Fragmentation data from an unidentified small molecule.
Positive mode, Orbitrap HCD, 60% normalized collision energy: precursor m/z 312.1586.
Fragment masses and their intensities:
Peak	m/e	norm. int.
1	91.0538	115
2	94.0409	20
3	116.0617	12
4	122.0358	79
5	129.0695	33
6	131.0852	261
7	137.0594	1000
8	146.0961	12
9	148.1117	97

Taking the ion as [M+H]+, the neutral mass is 312.1586 - 1.0073 = 311.1513 Da.
15 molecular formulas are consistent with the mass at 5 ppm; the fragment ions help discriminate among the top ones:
C14H22ClN5O +0.1 ppm, 34%
C13H22N5O2P +0.7 ppm, 100%
C12H18FN7O2 +2.3 ppm, 100%
C19H21NO3 -2.6 ppm, 100%
Candidate C19H21NO3 preferred (-2.6 ppm, RDBE 10); candidates such as C13H22N5O2P achieve the same coverage only with more heteroatom kinds.
So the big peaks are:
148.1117 C10H14N+, loss of C9H8O3
137.0594 C8H9O2+, loss of C11H13NO
131.0852 C10H11+, loss of C9H11NO3
129.0695 C10H9+, loss of C9H13NO3
122.0358 C7H6O2+, loss of C12H16NO
91.0538 C7H7+, loss of C12H15NO3; benzyl/tropylium
Substructures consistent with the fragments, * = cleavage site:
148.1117 *N1CCC(c2ccccc2)C1
137.0594 *Cc1ccc(O)c(OC)c1
131.0852 *CCC(C*)c1ccccc1
129.0695 *CCC(C*)c1ccccc1
Matched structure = 2-(4-hydroxy-3-methoxyphenyl)-1-(3-phenylpyrrolidin-1-yl)ethanone, C19H21NO3, COc1cc(CC(=O)N2CCC(c3ccccc3)C2)ccc1O
